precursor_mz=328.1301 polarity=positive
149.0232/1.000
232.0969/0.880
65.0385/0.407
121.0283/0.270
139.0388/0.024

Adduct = [M+H]+
Neutral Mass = 327.1219
Formula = C17H17N3O4
Fragments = 232.0969 C13H14NO3+; 149.0232 C8H5O3+; 65.0385 C5H5+
Smiles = O=C(c1ccc2c(c1)OCO2)N1CCCC(Oc2ccncn2)C1
Instrument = Orbitrap ID-X, MSn scans merged into one pseudo-MS2
Collision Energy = merged NCE 15/20/40/60
